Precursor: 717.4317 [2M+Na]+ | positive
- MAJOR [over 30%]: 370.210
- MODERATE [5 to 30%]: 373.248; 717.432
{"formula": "C19H29N3O3", "precursor_ion": "C38H58N6NaO6+", "rdbe": "7", "instrument": "Bruker timsTOF Pro 2", "collision_energy": "20 eV", "ccs": "271.6"}
